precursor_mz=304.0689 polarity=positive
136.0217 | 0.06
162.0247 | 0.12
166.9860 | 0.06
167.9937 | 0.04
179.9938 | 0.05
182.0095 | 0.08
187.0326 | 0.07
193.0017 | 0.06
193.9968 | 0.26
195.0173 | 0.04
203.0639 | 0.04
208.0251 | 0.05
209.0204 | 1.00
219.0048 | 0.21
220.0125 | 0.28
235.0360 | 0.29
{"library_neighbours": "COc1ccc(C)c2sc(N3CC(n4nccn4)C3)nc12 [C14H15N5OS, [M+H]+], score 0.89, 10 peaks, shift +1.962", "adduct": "[M+H]+", "neutral_mass": "303.0612", "formula": "C13H13N5S2", "precursor_ion": "C13H14N5S2+", "rdbe": "10", "smiles": "CSc1cccc2sc(N3CC(n4nccn4)C3)nc12", "instrument": "Orbitrap ID-X", "collision_energy": "NCE 45%"}
